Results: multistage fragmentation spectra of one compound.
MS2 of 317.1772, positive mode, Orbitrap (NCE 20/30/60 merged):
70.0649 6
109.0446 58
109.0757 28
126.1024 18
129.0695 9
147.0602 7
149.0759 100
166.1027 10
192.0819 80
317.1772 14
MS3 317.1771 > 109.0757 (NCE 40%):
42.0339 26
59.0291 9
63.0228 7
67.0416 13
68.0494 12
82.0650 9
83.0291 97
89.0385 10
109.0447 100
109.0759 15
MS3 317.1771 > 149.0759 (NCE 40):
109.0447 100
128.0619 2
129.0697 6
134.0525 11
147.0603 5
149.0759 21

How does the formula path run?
C17H22FN4O+ -(C11H13FN2O)-> C6H9N2+
C17H22FN4O+ -(C7H12N4O)-> C10H10F+
{"adduct": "[M+H]+", "formula": "C17H21FN4O", "smiles": "Cn1cc(CCNC(=O)N2CCCC2c2ccc(F)cc2)cn1"}
